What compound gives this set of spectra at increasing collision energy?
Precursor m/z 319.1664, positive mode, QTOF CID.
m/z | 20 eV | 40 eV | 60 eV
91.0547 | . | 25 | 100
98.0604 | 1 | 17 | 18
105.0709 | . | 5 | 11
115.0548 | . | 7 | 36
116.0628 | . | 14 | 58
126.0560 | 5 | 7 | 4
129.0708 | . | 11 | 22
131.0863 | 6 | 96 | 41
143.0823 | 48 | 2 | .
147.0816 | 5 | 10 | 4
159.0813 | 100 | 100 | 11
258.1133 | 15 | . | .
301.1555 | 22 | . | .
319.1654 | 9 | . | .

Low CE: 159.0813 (C11H11O+) most intense. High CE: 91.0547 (C7H7+) most intense.
1. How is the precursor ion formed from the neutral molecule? [M+H]+
2. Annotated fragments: 301.1555 C17H21N2O3+; 258.1133 C15H16NO3+; 159.0813 C11H11O+; 147.0816 C10H11O+; 143.0823 C6H11N2O2+; 131.0863 C10H11+; 129.0708 C10H9+; 116.0628 C9H8+
3. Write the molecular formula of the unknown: C17H22N2O4
4. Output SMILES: c1c(C)cccc1CC(CNC(=O)C1CC(=O)N(C)C1)C(=O)O
